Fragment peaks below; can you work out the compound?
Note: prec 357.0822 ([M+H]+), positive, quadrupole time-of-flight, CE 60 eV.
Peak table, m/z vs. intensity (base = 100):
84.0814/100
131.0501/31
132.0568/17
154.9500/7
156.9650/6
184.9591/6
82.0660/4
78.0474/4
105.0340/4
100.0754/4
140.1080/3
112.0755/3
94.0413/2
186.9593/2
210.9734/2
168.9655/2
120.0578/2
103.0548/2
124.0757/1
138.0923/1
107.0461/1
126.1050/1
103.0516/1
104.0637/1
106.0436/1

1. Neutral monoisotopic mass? 356.0736
2. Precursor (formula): C15H22BrN2O3+
3. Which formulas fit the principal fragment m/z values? 184.9591 C7H6BrO+; 156.9650 C6H6Br+; 154.9500 C6H4Br+; 132.0568 C9H8O+; 131.0501 C9H7O+; 84.0814 C5H10N+; 82.0660 C5H8N+; 78.0474 C6H6+
4. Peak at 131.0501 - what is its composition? C9H7O+
5. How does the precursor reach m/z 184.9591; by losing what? C8H16N2O2
6. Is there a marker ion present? 84.0814 = tetrahydropyridinium (piperidine type)
7. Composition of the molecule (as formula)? C15H21BrN2O3
8. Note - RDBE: 6
9. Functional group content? amide, alcohol, secondary amine, benzene ring, piperidine, aryl bromide
10. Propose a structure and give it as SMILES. O=C(NCC(O)COc1ccccc1Br)C1CCCNC1
